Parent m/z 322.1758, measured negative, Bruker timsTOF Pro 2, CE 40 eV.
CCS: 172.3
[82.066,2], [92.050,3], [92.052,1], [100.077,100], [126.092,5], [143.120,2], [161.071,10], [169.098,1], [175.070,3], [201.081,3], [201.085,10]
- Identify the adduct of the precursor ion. [M-H]-
- What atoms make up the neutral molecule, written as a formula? C14H24F3N3O2
- Main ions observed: 126.092 C7H12NO-; 100.077 C5H10NO-
- Double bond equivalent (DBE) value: 3
- Please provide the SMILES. C(C)(C)NC(=O)CC(C)NC(=O)N1CCCC(C(F)(F)F)C1
- What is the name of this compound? N-(propan-2-yl)-3-{[3-(trifluoromethyl)piperidine-1-carbonyl]amino}butanamide
